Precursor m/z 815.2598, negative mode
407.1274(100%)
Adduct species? [2M-H]-. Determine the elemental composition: C17H23F3N2O4S. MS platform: Bruker timsTOF Pro 2. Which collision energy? 40 eV. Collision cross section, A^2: 268.8.
